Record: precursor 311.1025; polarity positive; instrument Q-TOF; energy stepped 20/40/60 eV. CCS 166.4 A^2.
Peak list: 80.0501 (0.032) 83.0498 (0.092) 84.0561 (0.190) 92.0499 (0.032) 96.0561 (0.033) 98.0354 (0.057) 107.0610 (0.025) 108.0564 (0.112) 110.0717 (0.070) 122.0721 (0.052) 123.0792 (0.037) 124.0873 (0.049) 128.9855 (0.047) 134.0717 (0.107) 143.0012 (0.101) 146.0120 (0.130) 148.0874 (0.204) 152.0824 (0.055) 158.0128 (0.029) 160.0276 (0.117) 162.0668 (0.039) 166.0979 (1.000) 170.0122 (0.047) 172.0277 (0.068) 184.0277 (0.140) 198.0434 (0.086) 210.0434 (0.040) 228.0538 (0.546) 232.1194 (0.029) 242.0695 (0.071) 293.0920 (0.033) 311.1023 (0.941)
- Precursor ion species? [M+H]+
- So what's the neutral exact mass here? 310.0945
- Ion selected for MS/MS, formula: C12H16ClN6O2+
- Top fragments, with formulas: 228.0538 C9H11ClN3O2+; 166.0979 C8H12N3O+; 148.0874 C8H10N3+
- Which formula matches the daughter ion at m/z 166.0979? C8H12N3O+
- Which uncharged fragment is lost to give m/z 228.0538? C3H5N3
- Predicted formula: C12H15ClN6O2
- Compute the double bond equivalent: 8
- Substructure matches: methoxy; aniline nitrogen; pyrimidine; aryl chloride
- SMILES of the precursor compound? COc1ncc(Cl)c(NCC2CCC(c3ncn[nH]3)O2)n1
